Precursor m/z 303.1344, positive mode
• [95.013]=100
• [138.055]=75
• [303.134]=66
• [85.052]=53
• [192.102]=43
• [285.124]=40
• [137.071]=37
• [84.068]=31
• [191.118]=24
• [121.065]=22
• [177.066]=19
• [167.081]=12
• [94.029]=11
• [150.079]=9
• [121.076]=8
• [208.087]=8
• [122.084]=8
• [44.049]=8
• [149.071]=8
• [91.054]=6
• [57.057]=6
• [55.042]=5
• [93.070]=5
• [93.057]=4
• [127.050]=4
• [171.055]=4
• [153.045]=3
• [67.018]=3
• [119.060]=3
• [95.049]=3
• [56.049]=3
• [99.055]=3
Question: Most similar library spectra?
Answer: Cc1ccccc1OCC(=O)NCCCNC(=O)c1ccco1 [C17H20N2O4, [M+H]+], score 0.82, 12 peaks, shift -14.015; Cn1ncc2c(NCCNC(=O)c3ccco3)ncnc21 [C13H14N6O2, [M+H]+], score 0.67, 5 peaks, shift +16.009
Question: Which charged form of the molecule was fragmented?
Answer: [M+H]+
Question: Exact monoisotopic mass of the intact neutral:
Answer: 302.1267
Question: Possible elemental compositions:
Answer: C16H18N2O4 (+1.5 ppm), C10H24Cl2N4O2 (-1.7 ppm), C8H22N4O6S (+3.7 ppm); 21 CHNOPSFCl formulas within 5 ppm
Question: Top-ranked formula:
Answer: C16H18N2O4
Question: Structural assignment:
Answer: Cc1ccc(OCC(=O)NCCNC(=O)c2ccco2)cc1
Question: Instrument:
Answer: Orbitrap ID-X, MSn scans merged into one pseudo-MS2
Question: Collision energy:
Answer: NCE 15/20/30/40/60 merged
